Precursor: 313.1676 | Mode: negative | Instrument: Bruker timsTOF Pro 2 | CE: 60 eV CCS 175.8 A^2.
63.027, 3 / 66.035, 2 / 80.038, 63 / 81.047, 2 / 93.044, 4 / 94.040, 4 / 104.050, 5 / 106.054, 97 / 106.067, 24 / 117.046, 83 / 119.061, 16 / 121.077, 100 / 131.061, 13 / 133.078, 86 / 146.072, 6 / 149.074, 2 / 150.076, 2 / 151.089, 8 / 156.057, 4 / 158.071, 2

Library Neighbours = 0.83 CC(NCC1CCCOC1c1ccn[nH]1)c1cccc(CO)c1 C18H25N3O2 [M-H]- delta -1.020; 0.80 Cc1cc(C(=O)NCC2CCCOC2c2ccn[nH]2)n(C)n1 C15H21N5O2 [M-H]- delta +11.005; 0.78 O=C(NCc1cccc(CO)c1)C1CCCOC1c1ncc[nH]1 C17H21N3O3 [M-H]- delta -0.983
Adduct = [M-H]-
Formula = C17H22N4O2
Fragments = 133.078 C8H9N2-; 121.077 C7H9N2-; 106.054 C6H6N2-
Groups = amide, pyridine, imidazole
Smiles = Cc1cccnc1CCNC(=O)C1CCCOC1c1ncc[nH]1
